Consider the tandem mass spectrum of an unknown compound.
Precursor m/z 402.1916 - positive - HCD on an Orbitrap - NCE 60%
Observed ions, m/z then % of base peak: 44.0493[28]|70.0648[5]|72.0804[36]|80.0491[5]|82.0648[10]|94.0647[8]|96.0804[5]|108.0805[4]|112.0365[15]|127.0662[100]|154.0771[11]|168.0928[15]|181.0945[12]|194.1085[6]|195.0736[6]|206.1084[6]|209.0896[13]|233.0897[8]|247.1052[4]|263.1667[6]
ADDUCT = [M+H]+
NEUTRAL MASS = 401.1839
FORMULA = C18H23F4N5O
GROUPS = lactam, tertiary amine, pyrrolidine, pyrimidine, trifluoromethyl, aryl fluoride
SMILES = CCc1ncnc(N2CC3CN(C4CCN(CC(F)(F)F)C4=O)CC3C2)c1F
